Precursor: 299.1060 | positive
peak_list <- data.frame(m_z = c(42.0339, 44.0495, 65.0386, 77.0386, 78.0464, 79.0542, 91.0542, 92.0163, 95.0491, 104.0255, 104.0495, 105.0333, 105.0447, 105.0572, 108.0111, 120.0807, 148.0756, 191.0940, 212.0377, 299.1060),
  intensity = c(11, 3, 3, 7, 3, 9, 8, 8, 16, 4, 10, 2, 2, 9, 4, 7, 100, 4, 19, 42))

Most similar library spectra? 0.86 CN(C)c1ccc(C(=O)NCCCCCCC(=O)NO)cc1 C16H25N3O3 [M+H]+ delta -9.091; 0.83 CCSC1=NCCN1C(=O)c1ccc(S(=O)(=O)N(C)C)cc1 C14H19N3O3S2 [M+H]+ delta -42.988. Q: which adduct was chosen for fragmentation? [M+H]+. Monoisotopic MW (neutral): 298.0987. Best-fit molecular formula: C13H18N2O4S. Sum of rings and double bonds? 6. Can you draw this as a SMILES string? CN(C)S(=O)(=O)c1ccc(C(=O)N2CC(CO)C2)cc1. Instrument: Orbitrap ID-X, MSn scans merged into one pseudo-MS2. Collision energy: NCE 20/40/45/60 merged.
